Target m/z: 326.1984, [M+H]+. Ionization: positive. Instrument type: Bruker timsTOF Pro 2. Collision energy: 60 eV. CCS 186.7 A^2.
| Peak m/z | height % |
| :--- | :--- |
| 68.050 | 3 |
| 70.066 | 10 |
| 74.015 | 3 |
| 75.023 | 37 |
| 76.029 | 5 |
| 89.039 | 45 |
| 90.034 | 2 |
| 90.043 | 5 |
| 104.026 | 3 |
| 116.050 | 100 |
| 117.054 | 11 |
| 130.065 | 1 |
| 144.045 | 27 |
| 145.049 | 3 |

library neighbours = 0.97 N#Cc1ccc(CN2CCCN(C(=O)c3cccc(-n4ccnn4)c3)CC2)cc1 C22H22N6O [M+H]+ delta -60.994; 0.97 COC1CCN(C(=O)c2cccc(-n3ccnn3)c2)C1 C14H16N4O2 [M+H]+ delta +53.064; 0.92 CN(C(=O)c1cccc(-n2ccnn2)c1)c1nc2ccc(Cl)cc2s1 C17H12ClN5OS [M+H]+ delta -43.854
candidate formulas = C10H25ClFN9 (+1.8 ppm), C18H23N5O (+2.7 ppm), C13H29FN3O3P (-5.9 ppm); 21 CHNOPSFCl formulas within 10 ppm
formula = C18H23N5O
fragments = 144.045 C9H6NO+, 116.050 C8H6N+, 89.039 C7H5+, 75.023 C6H3+, 74.015 C6H2+, 70.066 C4H8N+
rdbe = 10
smiles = O=C(NC1CCN(C2CCCC2)C1)c1cccc(-n2ccnn2)c1
